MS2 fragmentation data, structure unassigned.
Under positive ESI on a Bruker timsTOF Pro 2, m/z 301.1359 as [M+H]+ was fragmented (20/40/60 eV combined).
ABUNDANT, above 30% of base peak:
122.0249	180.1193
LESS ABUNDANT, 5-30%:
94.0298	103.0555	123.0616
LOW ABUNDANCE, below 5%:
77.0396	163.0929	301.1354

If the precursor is [M+H]+, then M = 301.1359 - 1.0073 = 300.1286 Da.
Formula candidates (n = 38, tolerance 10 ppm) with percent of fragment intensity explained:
C14H18F2N2O3 +0.2 ppm, 100%
C9H16N8O4 -2.8 ppm, 100%
C17H17FN2O2 +4.1 ppm, 100%
Candidates C17H17FN2O2 and C9H16N8O4 share identical fragment coverage; final call C17H17FN2O2 (+4.1 ppm, RDBE 10).
Breaking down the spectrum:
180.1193 C11H15FN+, loss of C6H3NO2
123.0616 C8H8F+, loss of C9H10N2O2
122.0249 C6H4NO2+, loss of C11H14FN
Bond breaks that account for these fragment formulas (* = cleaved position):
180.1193 *N(CCc1cccc(F)c1)C1CC1
123.0616 *CCc1cccc(F)c1
122.0249 *C(=O)c1cccnc1O
Formula C17H17FN2O2 - structure Oc1ncccc1C(=O)N(CCc1cccc(F)c1)C1CC1.
